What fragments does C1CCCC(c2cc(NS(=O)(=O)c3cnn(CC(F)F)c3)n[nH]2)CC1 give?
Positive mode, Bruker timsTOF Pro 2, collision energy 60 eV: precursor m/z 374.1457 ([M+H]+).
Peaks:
strong (>30%): 96.056 97.065 110.072 133.058 136.088 190.135
medium (5-30%): 80.050 94.066 106.066 113.052 122.072 150.103
Ion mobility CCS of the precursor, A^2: 192.9
